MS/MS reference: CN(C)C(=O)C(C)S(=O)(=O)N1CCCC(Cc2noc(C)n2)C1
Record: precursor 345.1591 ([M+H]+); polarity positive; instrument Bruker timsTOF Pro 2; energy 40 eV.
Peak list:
strong (>30%): 182.130 164.039 123.092 100.076 72.082
medium (5-30%): 208.143 140.118 106.066
weak (<5%): 181.120 166.132 165.102 141.101 138.107 121.076 111.093 97.074 96.082 82.066 70.065
CCS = 170.1
